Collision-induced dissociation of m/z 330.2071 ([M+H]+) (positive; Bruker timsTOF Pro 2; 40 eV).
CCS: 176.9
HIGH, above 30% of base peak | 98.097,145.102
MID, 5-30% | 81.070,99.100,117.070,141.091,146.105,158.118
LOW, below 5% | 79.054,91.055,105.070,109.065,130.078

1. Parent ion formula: C20H28NO3+
2. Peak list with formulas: 158.118 C8H16NO2+; 145.102 C11H13+; 141.091 C8H13O2+; 117.070 C9H9+; 98.097 C6H12N+; 81.070 C6H9+
3. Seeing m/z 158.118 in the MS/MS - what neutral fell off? C12H12O
4. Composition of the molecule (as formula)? C20H27NO3
5. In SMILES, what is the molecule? COC(=O)C1(NC(=O)Cc2ccc3c(c2)CCCC3)CCCCC1
